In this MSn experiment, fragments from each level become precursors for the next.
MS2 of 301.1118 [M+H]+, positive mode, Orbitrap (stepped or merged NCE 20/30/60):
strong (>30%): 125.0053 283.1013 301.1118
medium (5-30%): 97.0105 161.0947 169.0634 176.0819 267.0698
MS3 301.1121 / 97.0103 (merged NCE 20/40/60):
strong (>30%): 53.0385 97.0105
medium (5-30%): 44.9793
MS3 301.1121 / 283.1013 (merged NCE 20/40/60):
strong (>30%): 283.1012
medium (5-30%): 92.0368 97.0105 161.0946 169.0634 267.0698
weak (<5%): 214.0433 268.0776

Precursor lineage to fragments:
C15H17N4OS+, minus C10H12N4O gives C5H5S+
C15H17N4OS+, minus H2O gives C15H15N4S+
{"formula": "C15H16N4OS", "smiles": "c12nc(C(C)C)nn1cccc2NC(=O)c1sccc1C", "name": "3-METHYL-N-[2-(PROPAN-2-YL)-[1,2,4]TRIAZOLO[1,5-A]PYRIDIN-8-YL]THIOPHENE-2-CARBOXAMIDE"}
